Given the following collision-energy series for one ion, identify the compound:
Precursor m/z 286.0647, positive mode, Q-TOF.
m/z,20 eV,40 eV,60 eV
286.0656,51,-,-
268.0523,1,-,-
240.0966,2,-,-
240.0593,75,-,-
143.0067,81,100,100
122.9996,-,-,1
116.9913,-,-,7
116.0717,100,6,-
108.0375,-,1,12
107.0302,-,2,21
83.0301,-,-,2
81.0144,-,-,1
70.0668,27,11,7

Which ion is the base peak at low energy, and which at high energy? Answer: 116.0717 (C5H10NO2+) and 143.0067 (C7H5ClF+), respectively.
Q: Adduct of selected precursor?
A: [M+H]+
Q: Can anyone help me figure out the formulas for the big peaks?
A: 240.0593 C12H12ClFNO+; 143.0067 C7H5ClF+; 116.0717 C5H10NO2+; 108.0375 C7H5F+; 107.0302 C7H4F+; 70.0668 C4H8N+
Q: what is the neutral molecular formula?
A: C13H13ClFNO3
Q: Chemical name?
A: (2R)-1-[2-(2-chloro-4-fluorophenyl)acetyl]pyrrolidine-2-carboxylic acid
Q: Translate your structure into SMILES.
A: O=C(O)C1CCCN1C(=O)Cc1ccc(F)cc1Cl
